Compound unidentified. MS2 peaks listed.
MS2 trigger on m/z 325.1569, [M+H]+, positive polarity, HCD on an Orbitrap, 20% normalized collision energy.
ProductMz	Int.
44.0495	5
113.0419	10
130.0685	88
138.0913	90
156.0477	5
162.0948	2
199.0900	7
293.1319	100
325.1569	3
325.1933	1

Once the [M+H]+ adduct is accounted for, M = 325.1569 - 1.0073 = 324.1496 Da.
20 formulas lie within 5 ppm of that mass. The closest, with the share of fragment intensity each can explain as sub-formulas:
C10H25N6O2PS -0.3 ppm, 67%
C16H24N2O3S -3.5 ppm, 100%
C12H20N8OS +4.8 ppm, 67%
Assigning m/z 293.1319 as C15H21N2O2S+ works for C16H24N2O3S; the same peak has no subformula in C12H20N8OS.
The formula C16H24N2O3S best accounts for the observed fragments, at -3.5 ppm and RDBE 6.
Subformula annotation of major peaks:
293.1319 C15H21N2O2S+, loss of methanol (CH4O)
199.0900 C9H15N2OS+, loss of C7H10O2
138.0913 C8H12NO+, loss of C8H13NO2S
130.0685 C6H12NS+, loss of C10H13NO3
113.0419 C6H9S+, loss of C10H16N2O3
Fragment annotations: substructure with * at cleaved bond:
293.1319 *C1(CNC(=O)NCCOc2ccccc2)CCSCC1
199.0900 *CCNC(=O)NCC1(*)CCSCC1
138.0913 *NCCOc1ccccc1
130.0685 *NCC1(*)CCSCC1
Formula C16H24N2O3S - structure COC1(CNC(=O)NCCOc2ccccc2)CCSCC1.
